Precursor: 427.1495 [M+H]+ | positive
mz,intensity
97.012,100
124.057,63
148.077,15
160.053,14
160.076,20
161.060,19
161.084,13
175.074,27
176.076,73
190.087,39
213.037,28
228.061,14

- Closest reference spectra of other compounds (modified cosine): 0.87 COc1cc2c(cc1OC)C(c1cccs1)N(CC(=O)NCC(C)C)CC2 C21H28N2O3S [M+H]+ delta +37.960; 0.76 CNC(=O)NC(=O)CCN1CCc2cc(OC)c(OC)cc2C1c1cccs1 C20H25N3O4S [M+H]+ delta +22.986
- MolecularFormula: C23H23FN2O3S
- MS2 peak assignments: 175.074 C11H11O2+; 161.060 C10H9O2+; 124.057 C7H7FN+
- Calculate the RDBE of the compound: 13
- Give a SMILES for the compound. COc1cc2c(cc1OC)C(c1cccs1)N(CC(=O)Nc1ccccc1F)CC2
- MS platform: Bruker timsTOF Pro 2
- Energy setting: 60 eV
- Collision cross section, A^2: 203.7
